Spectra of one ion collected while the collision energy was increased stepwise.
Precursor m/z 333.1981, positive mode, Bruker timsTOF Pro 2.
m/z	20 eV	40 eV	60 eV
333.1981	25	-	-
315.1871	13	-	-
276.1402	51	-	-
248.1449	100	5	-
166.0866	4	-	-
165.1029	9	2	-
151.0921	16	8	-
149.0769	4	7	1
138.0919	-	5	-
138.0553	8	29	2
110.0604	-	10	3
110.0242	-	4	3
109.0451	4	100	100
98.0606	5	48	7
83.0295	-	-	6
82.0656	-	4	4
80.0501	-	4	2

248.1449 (C15H19FNO+) rules the low-energy spectrum, and 109.0451 (C7H6F+) rules the high-energy one.
{"adduct": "[M+H]+", "formula": "C19H25FN2O2", "smiles": "N(C(=O)C1(C(=O)NC2CC2)CCC1)C(C)CCc1cccc(F)c1", "name": "N1-cyclopropyl-N'1-[4-(3-fluorophenyl)butan-2-yl]cyclobutane-1,1-dicarboxamide"}
